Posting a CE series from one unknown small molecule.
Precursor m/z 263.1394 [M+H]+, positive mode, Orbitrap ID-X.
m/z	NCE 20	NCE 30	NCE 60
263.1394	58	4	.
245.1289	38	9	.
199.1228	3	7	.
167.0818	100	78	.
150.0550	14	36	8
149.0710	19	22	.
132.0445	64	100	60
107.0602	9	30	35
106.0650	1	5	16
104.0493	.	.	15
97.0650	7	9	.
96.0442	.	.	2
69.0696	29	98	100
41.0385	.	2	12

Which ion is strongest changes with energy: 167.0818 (C8H11N2O2+) at the low end, 69.0696 (C5H9+) at the high end.
Give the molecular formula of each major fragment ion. 245.1289 C14H17N2O2+, 167.0818 C8H11N2O2+, 150.0550 C8H8NO2+, 149.0710 C8H9N2O+, 132.0445 C8H6NO+, 107.0602 C6H7N2+, 106.0650 C7H8N+, 104.0493 C7H6N+
State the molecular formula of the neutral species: C14H18N2O3
Structure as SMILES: O=C(O)CC(NC(=O)C1CCCC1)c1ccccn1
